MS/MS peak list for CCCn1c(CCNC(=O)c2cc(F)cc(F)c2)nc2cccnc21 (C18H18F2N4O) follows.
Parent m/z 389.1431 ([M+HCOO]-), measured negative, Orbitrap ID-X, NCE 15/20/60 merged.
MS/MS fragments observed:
Dominant [30-100%]: [156.0264; 343.1372]
Intermediate [5-30%]: [41.9980; 44.9977; 132.0560; 174.1028]
